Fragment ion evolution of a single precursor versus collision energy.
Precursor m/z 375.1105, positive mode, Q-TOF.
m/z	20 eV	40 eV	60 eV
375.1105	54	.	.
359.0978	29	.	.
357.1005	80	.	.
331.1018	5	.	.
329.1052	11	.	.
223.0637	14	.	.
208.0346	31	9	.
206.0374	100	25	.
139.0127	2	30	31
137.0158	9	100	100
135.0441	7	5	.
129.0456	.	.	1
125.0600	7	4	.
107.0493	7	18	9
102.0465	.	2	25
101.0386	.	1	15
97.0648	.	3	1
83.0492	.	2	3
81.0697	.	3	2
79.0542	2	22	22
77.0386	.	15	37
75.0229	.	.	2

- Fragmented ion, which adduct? [M+H]+
- Major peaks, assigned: 357.1005 C19H18ClN2O3+; 329.1052 C18H18ClN2O2+; 223.0637 C11H12ClN2O+; 206.0374 C11H9ClNO+; 107.0493 C7H7O+; 102.0465 C8H6+; 101.0386 C8H5+; 79.0542 C6H7+
- Composition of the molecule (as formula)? C19H19ClN2O4
- Structure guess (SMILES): Cc1nc(CNC(=O)C2CC3(C2)CC3C(=O)O)oc1-c1ccc(Cl)cc1
